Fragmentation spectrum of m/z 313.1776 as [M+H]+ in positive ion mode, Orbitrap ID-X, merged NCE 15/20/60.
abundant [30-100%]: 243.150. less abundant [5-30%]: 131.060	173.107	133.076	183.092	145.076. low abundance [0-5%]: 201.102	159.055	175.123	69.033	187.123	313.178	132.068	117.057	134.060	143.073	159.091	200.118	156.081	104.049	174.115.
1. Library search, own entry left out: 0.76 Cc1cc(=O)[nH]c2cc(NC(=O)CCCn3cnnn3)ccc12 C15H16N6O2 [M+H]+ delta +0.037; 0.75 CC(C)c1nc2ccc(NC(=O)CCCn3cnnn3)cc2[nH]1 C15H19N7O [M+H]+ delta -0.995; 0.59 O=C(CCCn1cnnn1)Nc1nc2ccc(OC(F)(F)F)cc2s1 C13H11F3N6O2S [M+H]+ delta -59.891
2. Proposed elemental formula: C16H20N6O
3. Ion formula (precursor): C16H21N6O+
4. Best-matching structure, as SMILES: CC(C)n1ccc2c(NC(=O)CCCn3cnnn3)cccc21
